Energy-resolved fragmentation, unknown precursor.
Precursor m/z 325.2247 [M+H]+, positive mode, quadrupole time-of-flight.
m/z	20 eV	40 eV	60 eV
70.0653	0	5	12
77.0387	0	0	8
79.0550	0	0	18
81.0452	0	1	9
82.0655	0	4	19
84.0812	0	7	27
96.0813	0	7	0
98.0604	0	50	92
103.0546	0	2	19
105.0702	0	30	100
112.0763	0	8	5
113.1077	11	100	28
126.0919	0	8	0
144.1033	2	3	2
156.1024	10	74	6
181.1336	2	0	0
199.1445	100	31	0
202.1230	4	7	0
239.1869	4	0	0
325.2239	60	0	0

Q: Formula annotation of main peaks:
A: 199.1445 C10H19N2O2+, 156.1024 C8H14NO2+, 113.1077 C6H13N2+, 98.0604 C5H8NO+, 84.0812 C5H10N+, 82.0655 C5H8N+, 79.0550 C6H7+, 70.0653 C4H8N+
Q: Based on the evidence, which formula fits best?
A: C16H28N4O3
Q: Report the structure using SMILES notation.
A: CC(C)(O)C(=O)N1CCCN(Cc2noc(C(C)(C)C)n2)CC1
Q: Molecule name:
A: 1-{4-[(5-tert-butyl-1,2,4-oxadiazol-3-yl)methyl]-1,4-diazepan-1-yl}-2-hydroxy-2-methylpropan-1-one
